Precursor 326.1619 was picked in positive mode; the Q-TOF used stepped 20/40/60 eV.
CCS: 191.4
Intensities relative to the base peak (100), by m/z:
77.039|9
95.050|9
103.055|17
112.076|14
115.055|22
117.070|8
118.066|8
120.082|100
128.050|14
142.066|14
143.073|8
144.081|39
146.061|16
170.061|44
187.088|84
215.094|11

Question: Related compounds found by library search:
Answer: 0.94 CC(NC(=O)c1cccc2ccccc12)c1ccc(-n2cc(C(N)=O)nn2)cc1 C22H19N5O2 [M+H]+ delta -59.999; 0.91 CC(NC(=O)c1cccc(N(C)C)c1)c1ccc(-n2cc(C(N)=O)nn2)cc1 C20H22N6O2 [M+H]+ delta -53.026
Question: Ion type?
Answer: [M+H]+
Question: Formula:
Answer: C17H19N5O2
Question: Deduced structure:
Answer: CC(NC(=O)C1=CCCC1)c1ccc(-n2cc(C(N)=O)nn2)cc1
